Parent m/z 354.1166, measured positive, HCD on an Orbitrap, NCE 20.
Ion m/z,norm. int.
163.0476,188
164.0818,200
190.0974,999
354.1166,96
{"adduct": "[M+H]+", "candidate_formulas": "C11H19F4NO7 (-1.2 ppm), C18H13F2N5O (+1.4 ppm), C15H14F3N5O2 (-1.8 ppm), C11H23Cl2F2N3O3 (+2.5 ppm); 45 CHNOPSFCl formulas within 5 ppm", "formula": "C15H14F3N5O2", "fragments": "190.0974 C10H12N3O+; 164.0818 C8H10N3O+; 163.0476 C6H6F3N2+", "smiles": "Cc1ccc(-c2noc(C(C)n3ccc(C(F)(F)F)n3)n2)c(=O)n1C"}
